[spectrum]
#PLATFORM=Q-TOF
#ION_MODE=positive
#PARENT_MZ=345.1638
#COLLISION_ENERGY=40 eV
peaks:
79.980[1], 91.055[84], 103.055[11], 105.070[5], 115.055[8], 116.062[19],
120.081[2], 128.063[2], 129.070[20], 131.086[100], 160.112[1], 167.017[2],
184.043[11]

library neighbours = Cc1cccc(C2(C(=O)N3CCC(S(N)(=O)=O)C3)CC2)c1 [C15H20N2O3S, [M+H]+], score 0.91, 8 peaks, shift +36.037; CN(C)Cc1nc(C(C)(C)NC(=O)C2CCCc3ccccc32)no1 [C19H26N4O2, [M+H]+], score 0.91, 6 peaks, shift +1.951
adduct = [M+H]+
neutral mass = 344.1558
formula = C19H24N2O2S
name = 3-(1-{[(2-cyclopropylphenyl)methyl](methyl)amino}ethyl)benzene-1-sulfonamide
smiles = CC(c1cccc(S(N)(=O)=O)c1)N(C)Cc1ccccc1C1CC1
